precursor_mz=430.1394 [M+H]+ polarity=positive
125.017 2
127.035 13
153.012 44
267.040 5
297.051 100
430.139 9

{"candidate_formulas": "C22H21F2N3O2S (-0.3 ppm), C16H27Cl2F2N5S (-2.6 ppm), C13H20F4N7O3P (+4.6 ppm); 99 CHNOPSFCl formulas within 5 ppm", "formula": "C22H21F2N3O2S", "fragments": "297.051 C13H11F2N2O2S+; 153.012 C6H5N2OS+; 127.035 C7H5F2+", "rdbe": "13", "smiles": "O=C(CSc1ncc(CO)n1Cc1c(F)cccc1F)N1CCCc2ccccc21", "instrument": "Orbitrap ID-X", "collision_energy": "30% (normalized)"}
